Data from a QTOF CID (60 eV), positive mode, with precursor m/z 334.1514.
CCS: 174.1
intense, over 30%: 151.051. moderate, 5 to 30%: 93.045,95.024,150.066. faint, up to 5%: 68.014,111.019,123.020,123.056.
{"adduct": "[M+H]+", "formula": "C15H19N5O4", "smiles": "Cn1cc(OC2COCC2NC(=O)c2cc3n(n2)CCCO3)cn1"}
